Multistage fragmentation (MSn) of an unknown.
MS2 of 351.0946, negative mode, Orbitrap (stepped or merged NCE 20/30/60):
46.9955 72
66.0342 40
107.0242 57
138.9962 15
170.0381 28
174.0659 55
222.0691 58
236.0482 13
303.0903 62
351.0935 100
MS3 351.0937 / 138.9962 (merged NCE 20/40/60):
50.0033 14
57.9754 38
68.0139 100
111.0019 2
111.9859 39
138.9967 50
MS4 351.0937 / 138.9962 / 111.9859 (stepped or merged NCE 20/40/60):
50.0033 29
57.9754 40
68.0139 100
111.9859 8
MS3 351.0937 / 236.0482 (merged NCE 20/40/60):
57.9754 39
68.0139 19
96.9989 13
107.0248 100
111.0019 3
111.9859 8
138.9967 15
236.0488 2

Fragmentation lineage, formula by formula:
C15H19N4O2S2-, minus C10H16N2OS gives C5H3N2OS-, minus CHN gives C4H2NOS-
Which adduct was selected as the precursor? [M-H]-. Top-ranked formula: C15H20N4O2S2. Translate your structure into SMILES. CSCCC(C(=O)Nc1nnc(C2CCCO2)s1)n1cccc1.
